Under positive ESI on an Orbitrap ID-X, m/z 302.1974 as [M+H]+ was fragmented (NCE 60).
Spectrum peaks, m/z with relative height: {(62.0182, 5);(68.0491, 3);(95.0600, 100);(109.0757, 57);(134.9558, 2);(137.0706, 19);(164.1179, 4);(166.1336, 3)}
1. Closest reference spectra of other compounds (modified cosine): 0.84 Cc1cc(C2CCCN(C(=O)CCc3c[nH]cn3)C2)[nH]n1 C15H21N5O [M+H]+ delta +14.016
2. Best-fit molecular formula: C16H23N5O
3. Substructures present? amide; piperidine; pyrazole
4. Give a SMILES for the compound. Cc1cc(C2CCN(C(=O)CCc3ccn(C)n3)CC2)n[nH]1
